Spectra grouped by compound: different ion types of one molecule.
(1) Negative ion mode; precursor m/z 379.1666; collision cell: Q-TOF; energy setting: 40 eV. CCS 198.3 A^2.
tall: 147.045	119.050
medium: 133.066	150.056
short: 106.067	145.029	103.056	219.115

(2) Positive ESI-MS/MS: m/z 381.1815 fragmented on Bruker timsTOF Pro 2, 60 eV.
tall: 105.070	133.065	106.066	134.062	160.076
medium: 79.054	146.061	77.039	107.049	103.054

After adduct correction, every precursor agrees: 380.1739 from 379.1666 as [M-H]-; 380.1742 from 381.1815 as [M+H]+.
{"formula": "C22H24N2O4", "fragments": "from the [M+H]+ precursor, 160.076 C10H10NO+, 134.062 C8H8NO+, 133.065 C9H9O+, 106.066 C7H8N+, 105.070 C8H9+", "smiles": "Cc1c(NC(=O)C2COc3ccccc3C2)cccc1C(=O)N1CCOCC1"}
